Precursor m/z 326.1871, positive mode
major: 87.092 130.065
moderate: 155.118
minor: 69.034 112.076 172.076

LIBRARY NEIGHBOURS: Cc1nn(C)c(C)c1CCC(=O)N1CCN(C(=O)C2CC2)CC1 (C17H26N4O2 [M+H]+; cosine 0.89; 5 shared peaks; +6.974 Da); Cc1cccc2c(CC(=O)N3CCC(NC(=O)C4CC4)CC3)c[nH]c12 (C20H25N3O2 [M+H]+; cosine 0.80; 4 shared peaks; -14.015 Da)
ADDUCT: [M+H]+
FORMULA: C19H23N3O2
SMILES: O=C(CCc1c[nH]c2ccccc12)N1CCN(C(=O)C2CC2)CC1
INSTRUMENT: Bruker timsTOF Pro 2
COLLISION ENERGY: 40 eV
CCS: 179.8
